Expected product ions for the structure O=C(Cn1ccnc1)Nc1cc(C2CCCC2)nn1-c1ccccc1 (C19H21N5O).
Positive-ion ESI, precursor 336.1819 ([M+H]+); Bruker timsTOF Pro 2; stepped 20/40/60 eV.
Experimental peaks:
(109.040; 9)
(145.077; 9)
(160.088; 7)
(172.088; 13)
(228.150; 13)
(240.150; 18)
(336.182; 100)
Ion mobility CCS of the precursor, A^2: 188.7
